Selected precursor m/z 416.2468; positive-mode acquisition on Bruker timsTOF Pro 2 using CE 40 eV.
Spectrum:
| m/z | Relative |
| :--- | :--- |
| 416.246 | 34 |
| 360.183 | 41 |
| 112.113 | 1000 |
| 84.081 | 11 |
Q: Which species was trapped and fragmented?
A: [M+H]+
Q: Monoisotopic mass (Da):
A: 415.2384
Q: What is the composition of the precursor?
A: C22H31FN5O2+
Q: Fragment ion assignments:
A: 360.183 C18H23FN5O2+, 112.113 C7H14N+
Q: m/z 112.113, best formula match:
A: C7H14N+
Q: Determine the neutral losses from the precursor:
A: C4H8 (butene) to 360.183
Q: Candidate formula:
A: C22H30FN5O2
Q: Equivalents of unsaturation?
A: 10
Q: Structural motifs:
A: amide, tertiary amine, benzene ring, piperidine, pyrazole, aryl fluoride
Q: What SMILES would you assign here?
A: CC1CCCCN1CC(=O)Nc1ccc(F)c(NC(=O)c2cnn(C(C)(C)C)c2)c1
